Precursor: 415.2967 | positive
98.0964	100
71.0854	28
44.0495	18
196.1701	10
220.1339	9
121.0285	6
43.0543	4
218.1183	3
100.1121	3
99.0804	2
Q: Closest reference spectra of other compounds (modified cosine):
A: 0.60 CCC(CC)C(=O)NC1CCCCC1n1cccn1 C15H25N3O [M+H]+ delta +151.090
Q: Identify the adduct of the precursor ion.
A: [M+H]+
Q: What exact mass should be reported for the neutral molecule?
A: 414.2882
Q: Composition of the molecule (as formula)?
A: C25H38N2O3
Q: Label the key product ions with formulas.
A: 98.0964 C6H12N+; 71.0854 C5H11+; 44.0495 C2H6N+
Q: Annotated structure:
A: CCC(CC)C(=O)N1CCCC(COc2ccc(C(=O)N3CCC(C)CC3)cc2)C1
Q: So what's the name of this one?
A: 2-ETHYL-1-(3-{[4-(4-METHYLPIPERIDINE-1-CARBONYL)PHENOXY]METHYL}PIPERIDIN-1-YL)BUTAN-1-ONE
Q: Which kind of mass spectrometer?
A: Orbitrap ID-X
Q: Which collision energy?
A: 60% (normalized)
